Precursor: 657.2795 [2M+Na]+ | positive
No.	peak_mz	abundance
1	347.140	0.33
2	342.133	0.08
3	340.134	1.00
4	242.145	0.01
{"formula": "C18H23NO2S", "fragments": "340.134 C18H23NNaO2S+", "instrument": "Bruker timsTOF Pro 2", "collision_energy": "stepped 20/40/60 eV", "ccs": "245.9"}
